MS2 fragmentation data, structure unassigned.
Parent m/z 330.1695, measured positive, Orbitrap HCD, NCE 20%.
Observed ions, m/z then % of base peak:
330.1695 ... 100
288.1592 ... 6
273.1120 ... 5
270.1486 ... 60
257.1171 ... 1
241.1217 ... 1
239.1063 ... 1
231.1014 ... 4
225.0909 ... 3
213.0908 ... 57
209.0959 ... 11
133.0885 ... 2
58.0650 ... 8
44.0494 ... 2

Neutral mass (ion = [M+H]+): 330.1695 - 1.0073 = 329.1622 Da.
Tolerance 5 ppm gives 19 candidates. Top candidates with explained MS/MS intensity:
C9H21F2N7O4 -0.3 ppm, 100%
C19H23NO4 -1.5 ppm, 100%
C13H24N5O3P +1.7 ppm, 97%
C10H25FN5O4P -1.8 ppm, 100%
C11H25ClFN5O3 -2.3 ppm, 98%
Rather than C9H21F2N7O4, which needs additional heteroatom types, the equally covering C19H23NO4 is selected (-1.5 ppm, RDBE 9).
Interpretation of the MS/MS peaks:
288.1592 C17H22NO3+, loss of ketene (C2H2O)
273.1120 C16H17O4+, loss of C3H7N
270.1486 C17H20NO2+, loss of acetic acid (C2H4O2)
231.1014 C14H15O3+, loss of C5H9NO
225.0909 C15H13O2+, loss of C4H11NO2
213.0908 C14H13O2+, loss of C5H11NO2
209.0959 C15H13O+, loss of C4H11NO3
58.0650 C3H8N+, loss of C16H16O4
Pieces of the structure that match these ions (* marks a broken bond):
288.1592 *OC1C=CC23CCN(C)Cc4ccc(OC)c(c42)OC3C1
270.1486 *C1C=CC23CCN(C)Cc4ccc(OC)c(c42)OC3C1
Occurs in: Narcissus pseudonarcissus
Spectrum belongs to O-Acetylgalanthamine (C19H23NO4); structure given as COc1ccc2c3c1OC1CC(OC(C)=O)C=CC31CCN(C)C2.
